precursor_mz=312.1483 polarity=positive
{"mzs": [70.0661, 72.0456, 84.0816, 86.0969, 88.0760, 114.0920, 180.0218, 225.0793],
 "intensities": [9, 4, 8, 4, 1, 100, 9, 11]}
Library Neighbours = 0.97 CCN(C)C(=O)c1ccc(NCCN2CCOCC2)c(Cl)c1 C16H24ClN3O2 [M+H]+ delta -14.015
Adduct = [M+H]+
Neutral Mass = 311.1401
Candidate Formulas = C15H22ClN3O2 (+3.1 ppm), C13H18F5N3 (-3.4 ppm), C13H18FN5O3 (+5.3 ppm), C10H22FN5O3S (-5.5 ppm); 30 CHNOPSFCl formulas within 10 ppm
Formula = C15H22ClN3O2
Fragments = 225.0793 C11H14ClN2O+, 114.0920 C6H12NO+, 70.0661 C4H8N+
Smiles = CN(C)C(=O)c1ccc(NCCN2CCOCC2)c(Cl)c1
Instrument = Bruker timsTOF Pro 2
Collision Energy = 40 eV
Ccs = 172.9
